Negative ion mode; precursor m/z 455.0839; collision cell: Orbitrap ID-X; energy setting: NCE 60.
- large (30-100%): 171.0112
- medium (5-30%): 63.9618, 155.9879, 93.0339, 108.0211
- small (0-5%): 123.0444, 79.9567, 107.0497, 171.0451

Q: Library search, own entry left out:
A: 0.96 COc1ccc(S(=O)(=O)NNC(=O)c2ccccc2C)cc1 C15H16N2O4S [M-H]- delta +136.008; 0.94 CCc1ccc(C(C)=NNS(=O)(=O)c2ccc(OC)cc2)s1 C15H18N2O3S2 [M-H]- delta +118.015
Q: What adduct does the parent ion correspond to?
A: [M-H]-
Q: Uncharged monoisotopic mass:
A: 456.0911
Q: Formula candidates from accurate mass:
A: C23H21ClN2O4S (+0.3 ppm), C16H16Cl2F2N10 (+1.6 ppm), C17H22F2O10S (+2.2 ppm), C18H21ClF4N2O3S (+3.1 ppm), C14H21ClN4O11 (+3.6 ppm); 189 CHNOPSFCl formulas within 5 ppm
Q: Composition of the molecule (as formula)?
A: C23H21ClN2O4S
Q: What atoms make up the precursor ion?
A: C23H20ClN2O4S-
Q: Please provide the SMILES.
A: COc1ccc(S(=O)(=O)N2CCCc3cc(NC(=O)c4ccccc4Cl)ccc32)cc1
